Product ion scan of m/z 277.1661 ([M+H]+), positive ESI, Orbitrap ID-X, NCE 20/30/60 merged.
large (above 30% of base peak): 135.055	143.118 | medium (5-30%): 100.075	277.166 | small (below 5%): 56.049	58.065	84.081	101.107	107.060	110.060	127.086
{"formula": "C14H20N4O2", "smiles": "CC(=O)N1CCCN(C(=O)Nc2ccncc2C)CC1"}
